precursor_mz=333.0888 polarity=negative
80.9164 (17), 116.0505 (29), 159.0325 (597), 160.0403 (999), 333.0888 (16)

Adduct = [M-H]-
Candidate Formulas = C12H14N8O2S (+0.1 ppm), C19H14N2O4 (+2.2 ppm), C11H24ClO7P (+3.8 ppm), C15H18F3O3P (+4.5 ppm); 44 CHNOPSFCl formulas within 5 ppm
Formula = C19H14N2O4
Smiles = c12ccccc1C(=O)N(C(Cc1c[nH]c3ccccc13)C(=O)O)C2=O
Name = phathalic-anhydride L-tryptophan
Instrument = Orbitrap ID-X
Collision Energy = NCE 20
